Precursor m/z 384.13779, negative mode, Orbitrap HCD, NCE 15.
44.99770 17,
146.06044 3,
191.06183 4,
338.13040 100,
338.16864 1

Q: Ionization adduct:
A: [M+HCOO]-
Q: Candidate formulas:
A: C11H25N5O3S2 (-0.9 ppm), C13H24Cl2FN5 (+0.9 ppm), C13H23ClF5NO (+2.2 ppm), C19H18FN3O2 (+3.8 ppm), C11H19F6N3O2 (+4.2 ppm); 28 CHNOPSFCl formulas within 5 ppm
Q: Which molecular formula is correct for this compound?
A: C19H18FN3O2
Q: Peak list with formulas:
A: 338.13040 C19H17FN3O2-
Q: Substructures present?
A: amide, benzene ring, indole, aryl fluoride
Q: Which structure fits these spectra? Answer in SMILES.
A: Cn1cc(C(=O)NC(CC(N)=O)c2ccccc2)c2cc(F)ccc21
